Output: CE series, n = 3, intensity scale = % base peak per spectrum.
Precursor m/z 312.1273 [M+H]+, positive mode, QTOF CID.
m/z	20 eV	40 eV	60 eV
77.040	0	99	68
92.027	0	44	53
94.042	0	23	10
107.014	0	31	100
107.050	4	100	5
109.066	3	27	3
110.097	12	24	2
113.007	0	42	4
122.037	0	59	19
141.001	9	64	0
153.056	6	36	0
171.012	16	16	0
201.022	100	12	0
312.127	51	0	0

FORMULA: C15H21NO4S
SMILES: COc1cccc(OC)c1S(=O)(=O)N1CCC(C2CC2)C1
